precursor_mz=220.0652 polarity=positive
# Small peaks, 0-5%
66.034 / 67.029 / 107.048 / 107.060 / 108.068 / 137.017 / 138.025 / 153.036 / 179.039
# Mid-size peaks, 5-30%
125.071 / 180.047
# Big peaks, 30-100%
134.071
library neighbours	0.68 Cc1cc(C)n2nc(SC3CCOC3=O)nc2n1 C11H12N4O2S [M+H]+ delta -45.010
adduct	[M+H]+
neutral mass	219.0579
formula	C9H9N5S
smiles	C(C#N)Sc1nc2nc(C)cc(C)n2n1
instrument	Orbitrap ID-X
collision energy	NCE 60%
